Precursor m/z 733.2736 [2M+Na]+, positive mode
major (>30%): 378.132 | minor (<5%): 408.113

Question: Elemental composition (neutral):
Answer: C20H21NO5
Question: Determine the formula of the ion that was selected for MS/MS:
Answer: C40H42N2NaO10+
Question: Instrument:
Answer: Bruker timsTOF Pro 2
Question: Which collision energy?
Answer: 40 eV
Question: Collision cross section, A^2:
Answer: 252.4
